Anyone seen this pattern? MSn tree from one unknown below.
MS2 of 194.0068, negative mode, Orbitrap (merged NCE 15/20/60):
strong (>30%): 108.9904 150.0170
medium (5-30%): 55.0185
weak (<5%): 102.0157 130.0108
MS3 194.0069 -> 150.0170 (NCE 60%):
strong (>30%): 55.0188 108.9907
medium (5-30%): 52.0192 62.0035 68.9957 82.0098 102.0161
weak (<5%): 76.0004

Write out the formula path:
C6H3F3NO3- -(CO2)-> C5H3F3NO-
Which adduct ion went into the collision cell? [M-H]-. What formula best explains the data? C6H4F3NO3. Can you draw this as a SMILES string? Cc1nc(C(F)(F)F)c(C(=O)O)o1.
